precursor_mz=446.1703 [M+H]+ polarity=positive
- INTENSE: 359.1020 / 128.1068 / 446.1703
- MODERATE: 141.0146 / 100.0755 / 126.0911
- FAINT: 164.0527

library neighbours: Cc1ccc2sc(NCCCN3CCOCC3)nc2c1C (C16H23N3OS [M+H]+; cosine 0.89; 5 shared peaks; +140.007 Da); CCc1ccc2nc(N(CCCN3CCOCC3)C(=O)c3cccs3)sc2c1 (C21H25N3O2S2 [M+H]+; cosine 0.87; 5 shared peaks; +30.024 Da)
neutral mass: 445.1636
candidate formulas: C20H24ClN7O3 (+0.2 ppm), C13H23F4N9O2S (-0.3 ppm), C23H25F2N3O2S (-1.2 ppm), C17H28Cl2F3N5O (+1.6 ppm), C22H33Cl2NO2S (+4.8 ppm); 99 CHNOPSFCl formulas within 5 ppm
formula: C23H25F2N3O2S
fragments: 359.1020 C19H17F2N2OS+, 141.0146 C7H3F2O+, 128.1068 C7H14NO+, 126.0911 C7H12NO+, 100.0755 C5H10NO+
smiles: Cc1ccc(C)c2sc(N(CCCN3CCOCC3)C(=O)c3ccc(F)cc3F)nc12
instrument: Orbitrap ID-X
collision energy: 30% (normalized)
